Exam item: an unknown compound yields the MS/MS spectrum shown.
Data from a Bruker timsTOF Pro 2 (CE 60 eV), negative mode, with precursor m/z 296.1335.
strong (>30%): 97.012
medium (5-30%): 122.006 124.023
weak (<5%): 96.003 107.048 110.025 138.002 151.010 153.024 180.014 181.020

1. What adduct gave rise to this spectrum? [M-H]-
2. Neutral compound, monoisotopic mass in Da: 297.1399
3. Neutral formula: C15H23NO3S
4. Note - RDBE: 5
5. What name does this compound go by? N-[3-ethoxy-1-(hydroxymethyl)-2,2-dimethylcyclobutyl]-4-methylthiophene-3-carboxamide
6. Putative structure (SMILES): CCOC1CC(CO)(NC(=O)c2cscc2C)C1(C)C
